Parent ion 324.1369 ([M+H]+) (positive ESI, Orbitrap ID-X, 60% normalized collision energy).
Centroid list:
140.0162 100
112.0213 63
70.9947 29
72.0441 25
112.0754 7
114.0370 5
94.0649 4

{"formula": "C15H21N3O3S", "groups": "amide; pyrrolidine; thiazole", "smiles": "Cc1nc(C)c(C(=O)N2C(C(=O)N(C)C)CC3OCCC32)s1"}
